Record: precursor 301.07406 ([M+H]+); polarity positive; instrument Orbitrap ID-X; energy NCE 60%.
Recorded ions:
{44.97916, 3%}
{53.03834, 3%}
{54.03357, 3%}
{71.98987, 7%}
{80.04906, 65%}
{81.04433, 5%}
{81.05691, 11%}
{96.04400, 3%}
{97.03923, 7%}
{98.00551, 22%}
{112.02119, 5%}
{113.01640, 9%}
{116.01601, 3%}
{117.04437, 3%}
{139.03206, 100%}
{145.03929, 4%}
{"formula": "C14H12N4O2S", "smiles": "N#Cc1cccc(NC(=O)OCCSc2ncccn2)c1"}
